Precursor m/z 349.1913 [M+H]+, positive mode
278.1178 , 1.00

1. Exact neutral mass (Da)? 348.1838
2. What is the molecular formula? C22H24N2O2
3. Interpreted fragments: 278.1178 C18H16NO2+
4. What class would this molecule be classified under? Benzenoids > Benzene and substituted derivatives > Styrenes
5. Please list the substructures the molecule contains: carboxylic acid, tertiary amine, benzene ring, pyridine, pyrrolidine
6. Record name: Acrivastine
7. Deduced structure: c1ccc(C(=CCN2CCCC2)c2ccc(C)cc2)nc1C=CC(=O)O
8. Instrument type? Orbitrap ID-X
9. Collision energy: 20% (normalized)
